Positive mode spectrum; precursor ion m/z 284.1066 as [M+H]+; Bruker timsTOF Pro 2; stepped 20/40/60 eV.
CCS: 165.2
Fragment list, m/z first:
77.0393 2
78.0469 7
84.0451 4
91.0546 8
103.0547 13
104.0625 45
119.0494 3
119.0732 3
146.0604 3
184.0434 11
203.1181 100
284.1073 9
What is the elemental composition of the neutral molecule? C12H17N3O3S
Proposed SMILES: NS(=O)(=O)Cc1ccc(CNC(=O)N2CCC2)cc1
Identify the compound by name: N-{[4-(sulfamoylmethyl)phenyl]methyl}azetidine-1-carboxamide
